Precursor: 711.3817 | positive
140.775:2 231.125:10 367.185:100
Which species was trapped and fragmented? [2M+Na]+
Formula: C17H24N6O2
Best-matching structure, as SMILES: n1c(C)cc(C)n1CC(=O)N1CC(OC)CC1c1nc(C2CC2)n[nH]1
Instrument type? Bruker timsTOF Pro 2
Energy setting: 60 eV
Collision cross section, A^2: 259.1
